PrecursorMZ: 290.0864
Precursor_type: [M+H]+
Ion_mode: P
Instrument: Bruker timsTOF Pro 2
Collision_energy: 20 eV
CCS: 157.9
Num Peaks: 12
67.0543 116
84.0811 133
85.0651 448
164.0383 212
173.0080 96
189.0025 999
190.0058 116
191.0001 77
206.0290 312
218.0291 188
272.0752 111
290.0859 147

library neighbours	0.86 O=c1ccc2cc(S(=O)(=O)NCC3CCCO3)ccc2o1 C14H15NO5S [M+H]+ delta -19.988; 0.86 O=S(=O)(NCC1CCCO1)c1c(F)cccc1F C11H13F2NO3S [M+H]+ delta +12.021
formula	C12H16FNO4S
fragments	218.0291 C8H9FNO3S+, 206.0290 C7H9FNO3S+, 189.0025 C7H6FO3S+, 164.0383 C5H10NO3S+, 85.0651 C5H9O+
rdbe	5
groups	methoxy, sulfonamide, benzene ring, aryl fluoride
name	5-fluoro-2-methoxy-N-[(oxolan-2-yl)methyl]benzene-1-sulfonamide
smiles	c1(F)ccc(OC)c(S(=O)(=O)NCC2CCCO2)c1
